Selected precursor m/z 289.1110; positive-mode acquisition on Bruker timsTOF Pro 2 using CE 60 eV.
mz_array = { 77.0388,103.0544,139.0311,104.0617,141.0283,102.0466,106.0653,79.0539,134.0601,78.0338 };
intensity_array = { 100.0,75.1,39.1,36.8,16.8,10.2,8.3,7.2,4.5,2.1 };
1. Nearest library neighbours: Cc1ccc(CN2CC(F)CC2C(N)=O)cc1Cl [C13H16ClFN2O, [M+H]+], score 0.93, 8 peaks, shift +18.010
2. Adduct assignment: [M+H]+
3. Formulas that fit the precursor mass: C14H16N4OS (-2.6 ppm), C16H17ClN2O (+2.7 ppm), C11H17FN4O2S (-6.6 ppm), C9H13F5N4O (+9.6 ppm); 37 CHNOPSFCl formulas within 10 ppm
4. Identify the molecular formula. C16H17ClN2O
5. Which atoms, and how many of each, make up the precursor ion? C16H18ClN2O+
6. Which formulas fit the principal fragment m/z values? 139.0311 C8H8Cl+; 134.0601 C8H8NO+; 106.0653 C7H8N+; 104.0617 C8H8+; 103.0544 C8H7+; 102.0466 C8H6+; 79.0539 C6H7+; 77.0388 C6H5+
7. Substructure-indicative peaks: 77.0388 = phenyl
8. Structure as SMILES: Cc1ccc(CNCc2cccc(C(N)=O)c2)cc1Cl
